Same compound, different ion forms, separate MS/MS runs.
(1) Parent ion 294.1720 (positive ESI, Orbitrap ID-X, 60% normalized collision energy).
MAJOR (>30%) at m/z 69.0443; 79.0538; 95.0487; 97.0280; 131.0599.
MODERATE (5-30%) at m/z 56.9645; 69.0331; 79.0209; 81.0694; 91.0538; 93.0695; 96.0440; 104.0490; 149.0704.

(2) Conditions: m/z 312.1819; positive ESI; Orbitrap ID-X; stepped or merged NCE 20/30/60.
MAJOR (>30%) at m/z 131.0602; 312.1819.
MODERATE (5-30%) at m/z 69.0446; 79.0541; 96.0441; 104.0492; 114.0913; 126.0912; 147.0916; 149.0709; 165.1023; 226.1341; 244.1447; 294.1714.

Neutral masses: 311.1753 from 294.1720 as [M+H-H2O]+, 311.1746 from 312.1819 as [M+H]+.
{"formula": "C17H21N5O", "fragments": "from the [M+H-H2O]+ precursor, 69.0443 C3H5N2+", "smiles": "OC1CC(Cn2cccn2)CC1NCc1cc2ccccn2n1"}
